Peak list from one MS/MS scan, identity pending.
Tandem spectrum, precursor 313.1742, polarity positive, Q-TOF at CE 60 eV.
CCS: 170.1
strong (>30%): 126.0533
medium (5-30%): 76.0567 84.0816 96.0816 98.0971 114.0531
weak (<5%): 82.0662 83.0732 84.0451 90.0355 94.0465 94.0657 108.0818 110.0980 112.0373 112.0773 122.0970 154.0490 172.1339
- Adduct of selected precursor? [M+H]+
- So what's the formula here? C13H23F3N2O3
- SMILES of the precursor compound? COCC1CN(CC(=O)N(C)CC(F)(F)F)CC(C)(C)O1
